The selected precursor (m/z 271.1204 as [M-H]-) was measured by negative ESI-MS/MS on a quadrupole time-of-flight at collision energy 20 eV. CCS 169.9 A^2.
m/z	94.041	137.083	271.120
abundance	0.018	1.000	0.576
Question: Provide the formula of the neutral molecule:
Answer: C14H16N4O2
Question: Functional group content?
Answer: amide; phenol; benzene ring; pyrrolidine
Question: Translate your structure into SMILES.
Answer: Cc1cc(C(=O)N2CCC(c3nnc[nH]3)C2)ccc1O
Question: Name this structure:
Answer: 2-methyl-4-[3-(4H-1,2,4-triazol-3-yl)pyrrolidine-1-carbonyl]phenol
